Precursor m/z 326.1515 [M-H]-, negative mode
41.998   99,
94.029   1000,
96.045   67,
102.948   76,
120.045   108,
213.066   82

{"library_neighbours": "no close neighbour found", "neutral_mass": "327.1583", "candidate_formulas": "C18H21N3O3 (+1.5 ppm), C15H28ClF2NS (-3.4 ppm), C14H25F3NO2P (+3.9 ppm), C17H26ClNO3 (-4.1 ppm), C12H22N7O2P (+4.6 ppm); 17 CHNOPSFCl formulas within 5 ppm", "formula": "C18H21N3O3", "precursor_ion": "C18H20N3O3-", "smiles": "O=C(Nc1ccccc1)c1ccc(=O)n(CCN2CCOCC2)c1", "name": "1-[2-(MORPHOLIN-4-YL)ETHYL]-6-OXO-N-PHENYL-1,6-DIHYDROPYRIDINE-3-CARBOXAMIDE", "instrument": "Orbitrap ID-X", "collision_energy": "NCE 60"}
